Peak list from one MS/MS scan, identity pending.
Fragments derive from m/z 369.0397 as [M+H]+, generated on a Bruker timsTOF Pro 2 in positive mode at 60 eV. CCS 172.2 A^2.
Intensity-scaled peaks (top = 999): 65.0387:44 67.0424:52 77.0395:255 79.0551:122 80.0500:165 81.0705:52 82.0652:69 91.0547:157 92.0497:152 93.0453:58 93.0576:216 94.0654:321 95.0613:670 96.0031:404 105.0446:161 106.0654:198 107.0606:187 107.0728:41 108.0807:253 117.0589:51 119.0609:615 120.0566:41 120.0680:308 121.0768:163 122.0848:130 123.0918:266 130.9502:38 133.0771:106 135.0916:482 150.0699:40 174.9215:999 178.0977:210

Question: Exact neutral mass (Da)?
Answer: 368.0306
Question: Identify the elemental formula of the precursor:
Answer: C14H18BrN4OS+
Question: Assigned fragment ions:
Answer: 174.9215 C5H4BrS+; 135.0916 C8H11N2+; 123.0918 C7H11N2+; 120.0680 C7H8N2+; 119.0609 C7H7N2+; 96.0031 C5H4S+; 95.0613 C5H7N2+; 93.0576 C6H7N+
Question: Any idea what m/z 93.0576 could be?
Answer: C6H7N+
Question: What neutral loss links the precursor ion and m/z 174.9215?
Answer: C9H14N4O
Question: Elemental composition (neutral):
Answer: C14H17BrN4OS
Question: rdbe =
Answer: 8
Question: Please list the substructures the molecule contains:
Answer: urea, thiophene, pyrazole, aryl bromide
Question: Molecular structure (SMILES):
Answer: Cn1ncc(C2CC2)c1CNC(=O)NCc1ccc(Br)s1
